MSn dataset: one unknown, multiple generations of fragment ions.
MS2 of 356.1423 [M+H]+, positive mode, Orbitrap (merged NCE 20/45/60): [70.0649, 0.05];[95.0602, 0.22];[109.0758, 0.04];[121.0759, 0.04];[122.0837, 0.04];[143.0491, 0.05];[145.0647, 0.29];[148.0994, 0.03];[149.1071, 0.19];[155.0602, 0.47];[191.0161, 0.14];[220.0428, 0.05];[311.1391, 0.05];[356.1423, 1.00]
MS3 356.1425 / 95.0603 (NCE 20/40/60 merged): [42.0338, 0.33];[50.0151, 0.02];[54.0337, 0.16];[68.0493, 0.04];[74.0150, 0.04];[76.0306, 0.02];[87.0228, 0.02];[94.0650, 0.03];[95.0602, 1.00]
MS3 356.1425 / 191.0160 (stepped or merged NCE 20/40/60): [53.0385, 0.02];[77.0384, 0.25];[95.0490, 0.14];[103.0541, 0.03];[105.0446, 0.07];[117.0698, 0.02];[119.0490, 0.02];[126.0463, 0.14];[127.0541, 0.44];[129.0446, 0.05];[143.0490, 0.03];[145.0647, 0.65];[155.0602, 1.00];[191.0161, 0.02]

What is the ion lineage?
C19H22N3O2S+, minus C14H15NO2S gives C5H7N2+
C19H22N3O2S+, minus C9H15N3 gives C10H7O2S+
1. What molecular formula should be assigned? C19H21N3O2S
2. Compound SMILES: Cn1cc(C2CCCN(S(=O)(=O)c3cccc4ccccc34)C2)cn1
